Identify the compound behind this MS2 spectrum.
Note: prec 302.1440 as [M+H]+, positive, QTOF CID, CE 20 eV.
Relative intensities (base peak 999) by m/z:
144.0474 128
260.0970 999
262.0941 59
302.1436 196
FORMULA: C15H19N5S
GROUPS: nitrile, thioether, benzene ring
NAME: 2-({[5-(dimethylamino)-4-(propan-2-yl)-4H-1,2,4-triazol-3-yl]sulfanyl}methyl)benzonitrile
SMILES: CC(C)n1c(SCc2ccccc2C#N)nnc1N(C)C
